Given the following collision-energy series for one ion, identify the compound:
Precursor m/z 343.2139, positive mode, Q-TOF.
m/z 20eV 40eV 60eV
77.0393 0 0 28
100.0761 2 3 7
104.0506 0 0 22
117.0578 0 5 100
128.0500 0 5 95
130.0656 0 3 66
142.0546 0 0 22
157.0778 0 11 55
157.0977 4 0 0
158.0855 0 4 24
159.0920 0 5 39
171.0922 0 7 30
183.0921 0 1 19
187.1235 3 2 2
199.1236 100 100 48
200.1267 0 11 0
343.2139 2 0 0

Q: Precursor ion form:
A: [M+H]+
Q: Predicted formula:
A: C19H26N4O2
Q: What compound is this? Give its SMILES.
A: COC1CNC(C(=O)NCc2cn(-c3ccccc3)nc2C(C)C)C1
